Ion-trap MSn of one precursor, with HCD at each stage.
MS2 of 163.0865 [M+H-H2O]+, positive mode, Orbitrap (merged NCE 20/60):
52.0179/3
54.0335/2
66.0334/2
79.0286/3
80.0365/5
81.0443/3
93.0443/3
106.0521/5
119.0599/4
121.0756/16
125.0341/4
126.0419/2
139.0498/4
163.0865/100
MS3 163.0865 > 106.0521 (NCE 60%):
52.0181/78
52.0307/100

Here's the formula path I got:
C9H11N2O+ -(C3H5O)-> C6H6N2+
Q: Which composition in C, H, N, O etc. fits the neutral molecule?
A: C9H12N2O2
Q: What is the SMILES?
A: CC1CCCc2ncc(C(=O)O)n21
